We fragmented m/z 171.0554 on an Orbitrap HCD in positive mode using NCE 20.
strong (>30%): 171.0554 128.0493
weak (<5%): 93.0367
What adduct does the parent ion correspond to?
[M+H-H2O]+
Molecular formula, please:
C10H8N2O2
How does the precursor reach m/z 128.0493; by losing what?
CHNO
Rings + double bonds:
8
Output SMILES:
Nc1c(C(=O)O)cnc2ccccc12
